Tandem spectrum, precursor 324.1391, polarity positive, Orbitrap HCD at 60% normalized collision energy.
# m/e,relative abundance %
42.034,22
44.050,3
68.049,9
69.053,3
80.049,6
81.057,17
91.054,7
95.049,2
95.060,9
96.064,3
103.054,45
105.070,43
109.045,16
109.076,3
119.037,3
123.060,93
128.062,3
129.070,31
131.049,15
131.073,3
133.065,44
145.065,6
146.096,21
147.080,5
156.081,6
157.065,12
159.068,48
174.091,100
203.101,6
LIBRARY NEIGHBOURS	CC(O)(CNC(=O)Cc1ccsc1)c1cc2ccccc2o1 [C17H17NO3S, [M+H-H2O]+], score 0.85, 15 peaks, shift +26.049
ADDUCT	[M+H-H2O]+
FORMULA	C20H20FNO3
SMILES	CC(O)(CNC(=O)CCc1ccccc1F)c1cc2ccccc2o1
